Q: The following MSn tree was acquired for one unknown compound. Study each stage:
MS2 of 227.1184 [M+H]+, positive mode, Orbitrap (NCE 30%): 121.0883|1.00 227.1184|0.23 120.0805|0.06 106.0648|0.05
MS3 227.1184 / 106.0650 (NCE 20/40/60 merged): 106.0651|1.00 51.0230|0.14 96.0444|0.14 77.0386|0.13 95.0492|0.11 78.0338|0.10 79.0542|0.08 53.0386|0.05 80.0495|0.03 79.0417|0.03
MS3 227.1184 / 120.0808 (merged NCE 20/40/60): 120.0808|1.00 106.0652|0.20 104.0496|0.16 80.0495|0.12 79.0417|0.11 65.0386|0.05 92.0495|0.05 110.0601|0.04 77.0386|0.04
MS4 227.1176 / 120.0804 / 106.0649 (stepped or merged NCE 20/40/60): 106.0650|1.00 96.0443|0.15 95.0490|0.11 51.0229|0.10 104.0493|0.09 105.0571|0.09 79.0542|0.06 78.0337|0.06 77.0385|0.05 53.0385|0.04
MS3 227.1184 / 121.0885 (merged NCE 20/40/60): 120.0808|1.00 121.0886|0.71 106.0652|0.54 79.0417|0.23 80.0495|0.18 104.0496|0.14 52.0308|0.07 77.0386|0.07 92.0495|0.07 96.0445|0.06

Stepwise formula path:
C14H15N2O+, minus C7H7NO gives C7H8N+
C14H15N2O+, minus C6H5NO gives C8H10N+, minus CH2 gives C7H8N+
C14H15N2O+, minus C6H4NO gives C8H11N+
- Anyone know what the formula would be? C14H14N2O
- What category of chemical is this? Organic oxygen compounds > Organooxygen compounds > Carbonyl compounds
- Which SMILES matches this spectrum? CC(C)(C(=O)c1cccnc1)c1cccnc1
- Any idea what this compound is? metyrapone
